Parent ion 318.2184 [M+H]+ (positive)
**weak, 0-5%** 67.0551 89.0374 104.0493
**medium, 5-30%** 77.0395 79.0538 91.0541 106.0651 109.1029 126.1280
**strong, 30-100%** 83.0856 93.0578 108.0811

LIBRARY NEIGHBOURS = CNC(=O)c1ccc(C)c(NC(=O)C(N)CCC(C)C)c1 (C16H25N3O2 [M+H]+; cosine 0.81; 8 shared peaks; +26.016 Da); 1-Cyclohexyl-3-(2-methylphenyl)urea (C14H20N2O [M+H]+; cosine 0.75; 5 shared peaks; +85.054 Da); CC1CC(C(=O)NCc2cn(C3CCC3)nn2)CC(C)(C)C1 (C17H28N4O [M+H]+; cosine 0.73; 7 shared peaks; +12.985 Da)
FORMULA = C18H27N3O2
DIAGNOSTIC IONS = 77.0395 = phenyl
SMILES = CNC(=O)c1ccc(C)c(NC(=O)C(N)CC2CCCCC2)c1
NAME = 3-(2-amino-3-cyclohexylpropanamido)-N,4-dimethylbenzamide
INSTRUMENT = Bruker timsTOF Pro 2
COLLISION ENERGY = 60 eV
CCS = 180.1
